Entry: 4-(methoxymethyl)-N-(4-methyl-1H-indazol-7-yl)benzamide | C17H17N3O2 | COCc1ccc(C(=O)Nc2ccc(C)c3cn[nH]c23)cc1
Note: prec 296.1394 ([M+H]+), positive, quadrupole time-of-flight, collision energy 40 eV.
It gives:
> 77.039   83 "C6H5+"
> 89.039   429 "C7H5+"
> 91.054   32 "C7H7+"
> 103.055   118 "C8H7+"
> 104.050   502 "C7H6N+"
> 118.042   31
> 119.048   25 "C8H7O+"
> 121.065   73 "C8H9O+"
> 131.061   224 "C8H7N2+"
> 149.060   469 "C9H9O2+"
> 219.092   165
> 220.099   84
> 234.102   25 "C15H12N3+"
> 246.102   95 "C16H12N3+"
> 247.111   579 "C16H13N3+"
> 278.129   1000 "C17H16N3O+"
CCS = 172.4
